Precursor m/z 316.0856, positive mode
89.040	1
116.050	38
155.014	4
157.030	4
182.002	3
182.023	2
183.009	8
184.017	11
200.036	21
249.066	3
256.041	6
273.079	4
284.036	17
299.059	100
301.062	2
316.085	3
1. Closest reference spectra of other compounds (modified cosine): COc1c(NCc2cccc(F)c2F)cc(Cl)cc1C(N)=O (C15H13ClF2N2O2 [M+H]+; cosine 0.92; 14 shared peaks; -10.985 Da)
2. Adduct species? [M+H]+
3. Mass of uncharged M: 315.0775
4. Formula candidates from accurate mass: C8H16Cl2FN7O (+1.8 ppm), C16H14ClN3O2 (+2.8 ppm), C12H7F2N9 (-2.9 ppm), C14H10F5N3 (-3.7 ppm), C14H18FNO2S2 (+6.4 ppm); 54 CHNOPSFCl formulas within 10 ppm
5. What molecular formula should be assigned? C16H14ClN3O2
6. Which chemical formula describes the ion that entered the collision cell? C16H15ClN3O2+
7. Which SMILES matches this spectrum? COc1c(NCc2cccc(C#N)c2)cc(Cl)cc1C(N)=O
8. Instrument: Bruker timsTOF Pro 2
9. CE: 20 eV
10. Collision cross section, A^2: 243.8
